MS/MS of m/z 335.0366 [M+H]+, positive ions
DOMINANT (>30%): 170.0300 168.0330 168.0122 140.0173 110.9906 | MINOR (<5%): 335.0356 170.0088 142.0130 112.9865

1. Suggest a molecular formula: C14H11ClN4O2S
2. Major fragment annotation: 168.0330 C7H7ClN3+; 168.0122 C7H6NO2S+; 140.0173 C6H6NOS+
3. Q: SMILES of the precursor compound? O=C(CNC(=O)c1ccsc1)Nc1n[nH]c2c(Cl)cccc12
4. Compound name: N-(7-chloro-1H-indazol-3-yl)-2-[(thiophen-3-yl)formamido]acetamide
5. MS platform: Bruker timsTOF Pro 2
6. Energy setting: 20 eV
7. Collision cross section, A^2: 175.7
